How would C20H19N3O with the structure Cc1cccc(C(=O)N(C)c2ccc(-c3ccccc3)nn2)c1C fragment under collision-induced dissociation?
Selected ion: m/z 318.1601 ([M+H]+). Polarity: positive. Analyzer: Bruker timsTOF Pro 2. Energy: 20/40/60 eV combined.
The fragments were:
m/e: 77.040; 79.056; 103.055; 105.071; 130.066; 131.074; 133.066; 146.097; 186.103; 318.161
Rel. Int.: 12; 12; 11; 68; 3; 11; 100; 80; 3; 82
annotation: C6H5+; C6H7+; C8H7+; C8H9+; C9H8N+; C9H9N+; C9H9O+; C10H12N+; C11H12N3+; C20H20N3O+
